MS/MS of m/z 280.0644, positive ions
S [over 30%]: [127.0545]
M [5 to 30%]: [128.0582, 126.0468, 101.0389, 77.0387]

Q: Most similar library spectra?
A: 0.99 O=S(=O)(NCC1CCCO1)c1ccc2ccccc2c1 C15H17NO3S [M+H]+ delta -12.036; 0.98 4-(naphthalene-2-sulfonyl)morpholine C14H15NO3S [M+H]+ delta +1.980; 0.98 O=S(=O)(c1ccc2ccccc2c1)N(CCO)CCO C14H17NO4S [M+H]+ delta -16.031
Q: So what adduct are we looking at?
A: [M+H]+
Q: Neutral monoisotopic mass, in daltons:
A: 279.0565
Q: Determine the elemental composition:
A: C13H13NO4S
Q: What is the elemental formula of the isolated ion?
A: C13H14NO4S+
Q: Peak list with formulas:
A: 127.0545 C10H7+; 126.0468 C10H6+; 77.0387 C6H5+
Q: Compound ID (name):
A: 2-(N-methylnaphthalene-2-sulfonamido)acetic acid
Q: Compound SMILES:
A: O=S(=O)(c1ccc2ccccc2c1)N(C)CC(=O)O
Q: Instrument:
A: Bruker timsTOF Pro 2
Q: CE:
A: 60 eV
Q: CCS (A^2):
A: 158.5
